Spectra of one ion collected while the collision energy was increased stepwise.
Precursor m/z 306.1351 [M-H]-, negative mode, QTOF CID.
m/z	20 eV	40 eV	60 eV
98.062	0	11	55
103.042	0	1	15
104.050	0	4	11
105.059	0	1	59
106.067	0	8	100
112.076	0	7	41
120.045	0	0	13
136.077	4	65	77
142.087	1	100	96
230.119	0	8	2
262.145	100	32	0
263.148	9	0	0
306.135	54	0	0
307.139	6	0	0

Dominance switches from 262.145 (C15H20NO3-) to 106.067 (C7H8N-) across the collision energy range.
{"fragments": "262.145 C15H20NO3-, 142.087 C7H12NO2-, 136.077 C8H10NO-, 120.045 C7H6NO-, 112.076 C6H10NO-, 106.067 C7H8N-, 105.059 C7H7N-, 104.050 C7H6N-", "formula": "C16H21NO5", "smiles": "COCc1cc(NC(=O)C2CCOC(C)C2)cc(C(=O)O)c1"}
